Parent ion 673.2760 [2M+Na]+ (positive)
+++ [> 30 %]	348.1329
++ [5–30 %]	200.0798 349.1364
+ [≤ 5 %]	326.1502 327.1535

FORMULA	C18H19N3O3
FRAGMENTS	348.1329 C18H19N3NaO3+, 200.0798 C9H11N3NaO+
SMILES	C(CC#N)COc1cccnc1NC(=O)Cc1cccc(OC)c1
INSTRUMENT	Bruker timsTOF Pro 2
COLLISION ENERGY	stepped 20/40/60 eV
CCS	257.2
